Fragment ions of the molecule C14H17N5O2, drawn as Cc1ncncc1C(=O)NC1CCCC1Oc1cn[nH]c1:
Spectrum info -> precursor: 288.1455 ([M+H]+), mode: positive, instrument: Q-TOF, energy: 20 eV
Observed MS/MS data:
<5%	168.1144 [C8H14N3O+] / 85.0392 [C3H5N2O+]
5-30%	138.0667 [C6H8N3O+] / 84.0809 [C5H10N+]
>30%	121.0402 [C6H5N2O+] / 288.1461 [C14H18N5O2+] / 204.1138 [C11H14N3O+]
CCS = 168.4
